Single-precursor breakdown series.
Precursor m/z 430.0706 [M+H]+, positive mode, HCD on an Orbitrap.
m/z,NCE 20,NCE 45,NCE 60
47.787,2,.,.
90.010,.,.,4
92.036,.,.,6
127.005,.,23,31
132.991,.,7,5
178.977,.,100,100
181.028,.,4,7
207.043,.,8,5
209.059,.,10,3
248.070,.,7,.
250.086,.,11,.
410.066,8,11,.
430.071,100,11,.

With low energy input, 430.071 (C17H16ClF3N5OS+) is the prominent product ion; with high energy input, 178.977 (C6H2F3OS+) is.
{"formula": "C17H15ClF3N5OS", "name": "1-{6-CHLORO-[1,2,4]TRIAZOLO[4,3-A]PYRIDIN-3-YL}-4-[5-(TRIFLUOROMETHYL)THIOPHENE-2-CARBONYL]-1,4-DIAZEPANE", "smiles": "O=C(c1ccc(C(F)(F)F)s1)N1CCCN(c2nnc3ccc(Cl)cn23)CC1"}
